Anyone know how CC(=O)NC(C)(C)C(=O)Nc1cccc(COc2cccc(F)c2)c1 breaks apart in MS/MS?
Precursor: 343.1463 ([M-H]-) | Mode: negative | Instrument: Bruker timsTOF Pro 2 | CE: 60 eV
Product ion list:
+++ (above 30% of base peak): 111.025 132.046 105.059 190.112 | ++ (5-30%): 216.084 91.019 | + (below 5%): 215.076 124.032
